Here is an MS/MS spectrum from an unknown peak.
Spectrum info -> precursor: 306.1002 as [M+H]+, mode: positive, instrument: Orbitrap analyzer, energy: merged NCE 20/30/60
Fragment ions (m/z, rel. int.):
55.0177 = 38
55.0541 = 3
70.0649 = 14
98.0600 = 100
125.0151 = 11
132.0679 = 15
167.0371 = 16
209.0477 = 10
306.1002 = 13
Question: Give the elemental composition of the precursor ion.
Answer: C15H17ClN3O2+
Question: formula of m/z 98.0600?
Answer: C5H8NO+
Question: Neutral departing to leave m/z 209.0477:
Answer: C5H7NO
Question: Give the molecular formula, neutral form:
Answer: C15H16ClN3O2
Question: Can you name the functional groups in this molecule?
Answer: lactam, benzene ring, aryl chloride
Question: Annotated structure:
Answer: O=C1CCCC(Cc2nc(Cc3cccc(Cl)c3)no2)N1
